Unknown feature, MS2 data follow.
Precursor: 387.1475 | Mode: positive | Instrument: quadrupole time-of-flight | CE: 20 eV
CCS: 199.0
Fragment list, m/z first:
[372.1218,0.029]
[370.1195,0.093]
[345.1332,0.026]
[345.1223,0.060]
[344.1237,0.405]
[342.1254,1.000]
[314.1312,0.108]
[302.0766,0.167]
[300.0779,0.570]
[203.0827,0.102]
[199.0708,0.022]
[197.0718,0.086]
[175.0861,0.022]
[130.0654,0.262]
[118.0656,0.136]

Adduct [M+H]+ -> M = 387.1475 - 1.0073 = 386.1402 Da
Got 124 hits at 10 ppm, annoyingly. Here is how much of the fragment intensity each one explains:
C13H23N8O2PS 0.0 ppm, 81%
C21H23ClN2O3 +1.3 ppm, 79%
C20H23N2O4P +1.8 ppm, 81%
C19H19FN4O4 +3.1 ppm, 81%
Fragment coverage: C21H23ClN2O3 equals C20H23N2O4P. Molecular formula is C21H23ClN2O3 (+1.3 ppm, RDBE 11).
Main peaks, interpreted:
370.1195 C21H21ClNO3+, loss of ammonia (H3N)
342.1254 C20H21ClNO2+, loss of formamide (or NH3 + CO) (CH3NO)
314.1312 C19H21ClNO+, loss of C2H3NO2
300.0779 C17H15ClNO2+, loss of C4H9NO
130.0654 C9H8N+, loss of C12H16ClNO3
118.0656 C8H8N+, loss of C13H16ClNO3
Substructures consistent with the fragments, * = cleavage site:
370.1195 *C(=O)C1Cc2ccccc2N1C(=O)COc1cc(C)c(Cl)cc1C(C)C
342.1254 *C1Cc2ccccc2N1C(=O)COc1cc(C)c(Cl)cc1C(C)C
300.0779 *c1cc(Cl)c(C)cc1OCC(=O)N1c2ccccc2CC1*
118.0656 *C1Cc2ccccc2N1*
On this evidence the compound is (2S)-1-{2-[4-chloro-5-methyl-2-(propan-2-yl)phenoxy]acetyl}-2,3-dihydro-1H-indole-2-carboxamide (C21H23ClN2O3), SMILES CC(C)c1cc(Cl)c(C)cc1OCC(=O)N1c2ccccc2CC1C(N)=O.
